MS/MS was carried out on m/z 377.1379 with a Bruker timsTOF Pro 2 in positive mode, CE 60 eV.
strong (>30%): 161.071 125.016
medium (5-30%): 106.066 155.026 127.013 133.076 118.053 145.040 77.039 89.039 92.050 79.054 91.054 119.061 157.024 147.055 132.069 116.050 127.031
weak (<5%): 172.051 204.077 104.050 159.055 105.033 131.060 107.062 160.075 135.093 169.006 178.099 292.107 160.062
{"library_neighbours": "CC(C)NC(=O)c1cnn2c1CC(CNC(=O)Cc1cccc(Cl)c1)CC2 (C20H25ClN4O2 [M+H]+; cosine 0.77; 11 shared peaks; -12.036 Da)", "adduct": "[M+H]+", "formula": "C18H21ClN4O3", "precursor_ion": "C18H22ClN4O3+", "fragments": "161.071 C9H9N2O+, 155.026 C8H8ClO+, 133.076 C8H9N2+, 125.016 C7H6Cl+, 106.066 C7H8N+", "smiles": "c1(C(N)=O)cnn2c1CC(CNC(=O)Cc1c(Cl)cccc1OC)CC2"}
